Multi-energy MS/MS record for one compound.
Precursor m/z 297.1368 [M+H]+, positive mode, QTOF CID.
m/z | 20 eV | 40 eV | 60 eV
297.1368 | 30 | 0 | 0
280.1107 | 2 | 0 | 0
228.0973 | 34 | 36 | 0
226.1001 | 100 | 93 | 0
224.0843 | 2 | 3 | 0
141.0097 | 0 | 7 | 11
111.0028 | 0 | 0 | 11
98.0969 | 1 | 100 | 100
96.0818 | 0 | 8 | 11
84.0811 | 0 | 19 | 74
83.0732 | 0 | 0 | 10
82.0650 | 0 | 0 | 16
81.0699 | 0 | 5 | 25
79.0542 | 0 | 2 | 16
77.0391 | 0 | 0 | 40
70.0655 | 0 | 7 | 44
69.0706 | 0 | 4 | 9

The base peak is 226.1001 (C12H17ClNO+) when the collision energy is low and 98.0969 (C6H12N+) when it is high.
1. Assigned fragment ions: 226.1001 C12H17ClNO+; 98.0969 C6H12N+; 96.0818 C6H10N+; 84.0811 C5H10N+; 82.0650 C5H8N+; 81.0699 C6H9+; 79.0542 C6H7+; 77.0391 C6H5+
2. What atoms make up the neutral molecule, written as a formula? C15H21ClN2O2
3. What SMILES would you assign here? CC(N)C(=O)N1CCCC(COc2ccccc2Cl)C1
